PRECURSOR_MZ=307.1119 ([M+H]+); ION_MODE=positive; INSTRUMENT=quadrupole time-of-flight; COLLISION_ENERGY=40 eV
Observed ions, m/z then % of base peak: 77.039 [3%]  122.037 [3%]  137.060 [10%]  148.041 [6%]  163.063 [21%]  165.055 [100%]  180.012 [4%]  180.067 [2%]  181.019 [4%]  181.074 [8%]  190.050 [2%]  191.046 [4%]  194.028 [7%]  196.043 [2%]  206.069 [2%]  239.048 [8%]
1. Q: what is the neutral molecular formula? C15H18N2O3S
2. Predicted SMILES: C1CCC(Sc2nnc(-c3ccc(OC)c(OC)c3)o2)C1
